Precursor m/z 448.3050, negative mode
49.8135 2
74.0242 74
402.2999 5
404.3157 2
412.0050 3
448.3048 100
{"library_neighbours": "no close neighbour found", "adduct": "[M-H]-", "neutral_mass": "449.3141", "candidate_formulas": "C20H44N5O4P (-1.8 ppm), C22H47N3O2S2 (+2.9 ppm), C26H43NO5 (-4.1 ppm), C17H39F4N7O2 (+4.8 ppm); 15 CHNOPSFCl formulas within 5 ppm", "formula": "C26H43NO5", "fragments": "402.2999 C25H40NO3-; 74.0242 C2H4NO2-", "np_class": "Terpenoids / Steroids", "name": "Glycodeoxycholic acid", "smiles": "OC1CC2C(CCC3CC(O)CCC32C)C2CCC(C(C)CCC(=O)NCC(=O)O)C12C", "instrument": "Orbitrap ID-X", "collision_energy": "merged NCE 20/60"}
